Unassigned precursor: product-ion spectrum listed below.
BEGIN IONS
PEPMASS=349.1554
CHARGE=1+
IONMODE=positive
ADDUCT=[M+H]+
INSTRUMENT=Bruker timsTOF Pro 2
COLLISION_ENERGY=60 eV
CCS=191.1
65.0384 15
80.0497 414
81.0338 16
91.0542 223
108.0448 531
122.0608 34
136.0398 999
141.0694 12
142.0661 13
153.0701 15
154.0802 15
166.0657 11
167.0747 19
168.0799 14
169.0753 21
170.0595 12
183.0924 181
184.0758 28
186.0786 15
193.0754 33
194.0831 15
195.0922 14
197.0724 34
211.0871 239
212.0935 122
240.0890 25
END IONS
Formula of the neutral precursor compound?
C21H20N2O3
Functional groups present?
amide; benzene ring; pyridine
Structure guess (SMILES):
Cc1ccc(C(=O)Nc2ccc(OCc3ccccc3)cc2C)c(=O)[nH]1
